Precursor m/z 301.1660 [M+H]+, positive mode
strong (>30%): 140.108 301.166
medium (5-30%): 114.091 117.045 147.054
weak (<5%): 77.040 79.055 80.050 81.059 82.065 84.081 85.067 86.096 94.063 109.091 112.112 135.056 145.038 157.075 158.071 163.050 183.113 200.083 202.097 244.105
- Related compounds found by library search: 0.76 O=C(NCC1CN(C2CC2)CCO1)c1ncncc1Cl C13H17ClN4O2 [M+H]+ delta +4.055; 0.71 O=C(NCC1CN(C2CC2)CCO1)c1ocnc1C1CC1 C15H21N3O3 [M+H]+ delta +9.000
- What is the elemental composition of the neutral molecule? C16H20N4O2
- Which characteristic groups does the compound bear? amide; tertiary amine; nitrile; pyridine; morpholine
- Give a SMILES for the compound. c1cc(C(=O)NCC2CN(C3CC3)CCO2)nc(C)c1C#N
- Instrument: Bruker timsTOF Pro 2
- Collision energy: 20/40/60 eV combined
- Collision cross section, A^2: 181.5
